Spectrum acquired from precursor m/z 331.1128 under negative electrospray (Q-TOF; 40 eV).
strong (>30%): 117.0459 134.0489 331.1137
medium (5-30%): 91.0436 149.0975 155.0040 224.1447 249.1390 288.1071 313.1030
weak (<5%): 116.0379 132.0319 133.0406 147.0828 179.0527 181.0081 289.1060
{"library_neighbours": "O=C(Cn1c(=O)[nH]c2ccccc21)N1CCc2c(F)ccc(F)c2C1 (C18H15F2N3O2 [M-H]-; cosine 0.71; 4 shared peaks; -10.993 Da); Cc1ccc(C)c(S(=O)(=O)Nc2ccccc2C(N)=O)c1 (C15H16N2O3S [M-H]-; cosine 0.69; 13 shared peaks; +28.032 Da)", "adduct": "[M-H]-", "neutral_mass": "332.1195", "formula": "C17H20N2O3S", "fragments": "313.1030 C17H17N2O2S-, 288.1071 C16H18NO2S-, 134.0489 C7H6N2O-, 117.0459 C7H5N2-, 91.0436 C6H5N-", "neutral_losses": "H2O (water) to 313.1030, CHNO (isocyanic acid) to 288.1071", "smiles": "C(N)(=O)c1ccccc1NS(=O)(=O)c1c(C)c(C)cc(C)c1C"}
